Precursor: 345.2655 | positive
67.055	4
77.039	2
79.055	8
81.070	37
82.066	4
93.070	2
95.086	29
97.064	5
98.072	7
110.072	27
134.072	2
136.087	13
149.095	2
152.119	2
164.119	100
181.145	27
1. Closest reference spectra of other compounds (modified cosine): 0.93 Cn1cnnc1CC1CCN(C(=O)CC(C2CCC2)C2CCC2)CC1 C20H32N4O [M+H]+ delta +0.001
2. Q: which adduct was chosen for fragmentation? [M+H]+
3. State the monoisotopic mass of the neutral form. 344.2576
4. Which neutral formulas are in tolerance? C20H32N4O (+1.8 ppm), C10H30F2N10O (+2.9 ppm), C18H37N2O2P (-3.0 ppm), C13H29FN10 (+6.3 ppm), C17H36N4OS (-8.0 ppm); 11 CHNOPSFCl formulas within 10 ppm
5. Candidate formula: C20H32N4O
6. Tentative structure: Cn1cnnc1CC1CCN(C(=O)C2CCC3CCCCC3C2)CC1
7. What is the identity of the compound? 1-(decahydronaphthalene-2-carbonyl)-4-[(4-methyl-4H-1,2,4-triazol-3-yl)methyl]piperidine
8. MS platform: Bruker timsTOF Pro 2
9. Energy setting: 60 eV
10. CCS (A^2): 190.8
